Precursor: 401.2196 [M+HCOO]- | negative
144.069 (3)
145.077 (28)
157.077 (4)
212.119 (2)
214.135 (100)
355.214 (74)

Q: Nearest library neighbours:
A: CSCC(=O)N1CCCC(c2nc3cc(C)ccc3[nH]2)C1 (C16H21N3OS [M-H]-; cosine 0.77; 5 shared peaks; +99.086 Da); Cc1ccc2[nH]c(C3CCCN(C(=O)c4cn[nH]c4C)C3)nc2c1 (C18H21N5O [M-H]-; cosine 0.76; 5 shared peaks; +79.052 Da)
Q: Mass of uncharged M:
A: 356.2212
Q: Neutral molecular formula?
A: C20H28N4O2
Q: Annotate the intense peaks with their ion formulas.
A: 355.214 C20H27N4O2-, 214.135 C13H16N3-, 145.077 C9H9N2-
Q: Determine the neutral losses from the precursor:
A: CH2O2 (formic acid from the adduct) to 355.214
Q: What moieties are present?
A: amide; benzene ring; piperidine; imidazole
Q: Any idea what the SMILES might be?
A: CCNC(=O)CCCC(=O)N1CCCC(c2nc3ccc(C)cc3[nH]2)C1
Q: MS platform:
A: Orbitrap ID-X, MSn scans merged into one pseudo-MS2
Q: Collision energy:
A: merged NCE 15/20/40/60
